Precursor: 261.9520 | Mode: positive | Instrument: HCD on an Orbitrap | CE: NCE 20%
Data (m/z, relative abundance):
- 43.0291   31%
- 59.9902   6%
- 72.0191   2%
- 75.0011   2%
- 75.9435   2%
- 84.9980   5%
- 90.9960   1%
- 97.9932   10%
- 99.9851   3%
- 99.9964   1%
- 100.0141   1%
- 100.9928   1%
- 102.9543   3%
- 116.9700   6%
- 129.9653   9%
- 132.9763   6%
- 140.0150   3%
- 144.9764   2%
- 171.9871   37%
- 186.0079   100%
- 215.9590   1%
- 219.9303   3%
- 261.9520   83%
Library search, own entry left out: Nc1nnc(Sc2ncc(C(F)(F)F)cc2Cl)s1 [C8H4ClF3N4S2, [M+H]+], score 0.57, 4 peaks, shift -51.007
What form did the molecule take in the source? [M+H]+
Predicted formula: C5H3N5O2S3
Composition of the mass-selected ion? C5H4N5O2S3+
What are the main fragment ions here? 132.9763 C2H3N3S2+; 129.9653 C3H2N2S2+; 97.9932 C3H2N2S+
functional_groups: nitro, thiazole
Candidate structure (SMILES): Nc1nnc(Sc2ncc([N+](=O)[O-])s2)s1
